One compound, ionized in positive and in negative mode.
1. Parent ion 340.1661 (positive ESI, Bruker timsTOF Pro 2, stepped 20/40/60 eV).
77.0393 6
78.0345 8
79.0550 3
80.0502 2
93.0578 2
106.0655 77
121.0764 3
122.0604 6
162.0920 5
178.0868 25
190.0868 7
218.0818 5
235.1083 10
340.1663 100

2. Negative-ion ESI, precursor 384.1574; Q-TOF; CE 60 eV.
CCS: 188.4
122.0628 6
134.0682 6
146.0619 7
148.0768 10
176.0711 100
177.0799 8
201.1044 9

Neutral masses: 339.1588 from 340.1661 as [M+H]+; 339.1592 from 384.1574 as [M+HCOO]-.
Q: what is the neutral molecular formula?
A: C19H21N3O3
Q: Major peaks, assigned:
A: from the [M+HCOO]- precursor, 201.1044 C12H13N2O-, 177.0799 C10H11NO2-, 176.0711 C10H10NO2-, 148.0768 C9H10NO-, 146.0619 C9H8NO-
Q: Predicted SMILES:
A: N1(c2cccc(OCC(=O)NC(C)c3cccnc3)c2)CCCC1=O
